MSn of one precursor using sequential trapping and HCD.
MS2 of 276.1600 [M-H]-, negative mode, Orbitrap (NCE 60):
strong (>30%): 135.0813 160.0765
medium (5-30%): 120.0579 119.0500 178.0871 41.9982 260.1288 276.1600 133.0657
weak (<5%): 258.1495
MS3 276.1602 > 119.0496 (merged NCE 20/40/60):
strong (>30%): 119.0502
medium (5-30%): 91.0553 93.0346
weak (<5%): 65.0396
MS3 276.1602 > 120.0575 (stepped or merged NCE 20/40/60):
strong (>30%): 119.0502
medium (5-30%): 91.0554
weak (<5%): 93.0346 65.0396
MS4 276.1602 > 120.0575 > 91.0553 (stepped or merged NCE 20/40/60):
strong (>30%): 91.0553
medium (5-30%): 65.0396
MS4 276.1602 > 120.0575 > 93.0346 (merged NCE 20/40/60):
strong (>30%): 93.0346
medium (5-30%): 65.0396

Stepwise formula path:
C16H22NO3- -(C8H15NO2)-> C8H7O-
C16H22NO3- -(C8H14NO2)-> C8H8O- -(CHO)-> C7H7-
C16H22NO3- -(C8H14NO2)-> C8H8O- -(C2H3)-> C6H5O-
{"formula": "C16H23NO3", "smiles": "CC(C)c1ccc(C(=O)NC2CCCCC2O)c(O)c1"}
